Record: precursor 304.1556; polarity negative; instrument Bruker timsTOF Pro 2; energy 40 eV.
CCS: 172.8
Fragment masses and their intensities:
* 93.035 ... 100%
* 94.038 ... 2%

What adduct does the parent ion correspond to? [M-H]-
Molecular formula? C17H23NO4
What's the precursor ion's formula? C17H22NO4-
Functional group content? carboxylic acid; alcohol; tertiary amine; benzene ring; piperidine; pyrrolidine
Any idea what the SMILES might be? CC1C(O)CC2CCC1N2CCOc1cccc(C(=O)O)c1
